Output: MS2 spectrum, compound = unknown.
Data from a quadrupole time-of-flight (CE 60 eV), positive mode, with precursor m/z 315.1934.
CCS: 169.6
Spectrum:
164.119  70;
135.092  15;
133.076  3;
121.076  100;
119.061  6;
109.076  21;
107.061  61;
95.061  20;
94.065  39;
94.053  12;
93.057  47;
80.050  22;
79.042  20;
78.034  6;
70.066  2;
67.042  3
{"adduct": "[M+H]+", "formula": "C16H22N6O", "groups": "aniline nitrogen, urea, pyridine, piperazine, pyrazole", "smiles": "Cn1cc(CCNC(=O)N2CCN(c3ccncc3)CC2)cn1"}
